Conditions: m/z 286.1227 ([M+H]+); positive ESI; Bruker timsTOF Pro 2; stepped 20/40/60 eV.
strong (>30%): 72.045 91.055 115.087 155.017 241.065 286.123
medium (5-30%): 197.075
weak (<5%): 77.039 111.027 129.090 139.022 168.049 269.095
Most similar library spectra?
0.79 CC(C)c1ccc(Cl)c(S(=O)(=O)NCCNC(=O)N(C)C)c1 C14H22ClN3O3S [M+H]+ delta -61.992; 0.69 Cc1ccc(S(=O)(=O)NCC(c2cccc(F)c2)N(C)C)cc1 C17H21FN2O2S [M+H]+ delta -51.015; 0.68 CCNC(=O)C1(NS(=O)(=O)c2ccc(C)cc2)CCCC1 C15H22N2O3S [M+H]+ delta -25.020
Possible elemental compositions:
C12H19N3O3S (+2.5 ppm), C13H12FN7 (+5.6 ppm), C10H16FN7S (-6.2 ppm), C11H22Cl2FN3 (-7.2 ppm), C14H17F2NO3 (-7.8 ppm); 28 CHNOPSFCl formulas within 10 ppm
Composition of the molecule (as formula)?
C12H19N3O3S
Major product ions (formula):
241.065 C10H13N2O3S+, 155.017 C7H7O2S+, 115.087 C5H11N2O+, 91.055 C7H7+, 72.045 C3H6NO+
Structural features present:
sulfonamide, urea, benzene ring
Candidate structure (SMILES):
Cc1ccccc1S(=O)(=O)NCCNC(=O)N(C)C
